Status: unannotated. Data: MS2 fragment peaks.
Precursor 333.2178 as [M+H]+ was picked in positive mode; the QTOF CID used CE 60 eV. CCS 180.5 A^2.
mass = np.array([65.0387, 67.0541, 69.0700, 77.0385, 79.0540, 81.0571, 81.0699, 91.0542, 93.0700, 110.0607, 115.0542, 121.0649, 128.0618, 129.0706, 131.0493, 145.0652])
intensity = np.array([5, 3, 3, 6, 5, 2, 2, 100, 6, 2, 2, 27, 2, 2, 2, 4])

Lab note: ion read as [M+H]+, so M = 333.2178 - 1.0073 = 332.2105 Da.
There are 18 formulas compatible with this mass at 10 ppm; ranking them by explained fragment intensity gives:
C19H28N2O3 +1.6 ppm, 100%
C17H25FN6 -5.9 ppm, 100%
C15H24N8O +9.7 ppm, 100%
C12H25FN8O2 +6.2 ppm, 96%
C14H26F2N6O -9.3 ppm, 96%
Fragment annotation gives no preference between C19H28N2O3 and C17H25FN6; C19H28N2O3 is the formula (+1.6 ppm, RDBE 7).
So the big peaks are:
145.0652 C10H9O+, loss of C9H20N2O2
121.0649 C8H9O+, loss of C11H20N2O2
93.0700 C7H9+, loss of C12H20N2O3
91.0542 C7H7+, loss of C12H22N2O3
79.0540 C6H7+, loss of C13H22N2O3
77.0385 C6H5+, loss of C13H24N2O3; phenyl
65.0387 C5H5+, loss of C14H24N2O3
Hence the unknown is COc1ccccc1C1(CNC(=O)N2CC(C(C)(C)O)C2)CCC1, corresponding to C19H28N2O3.
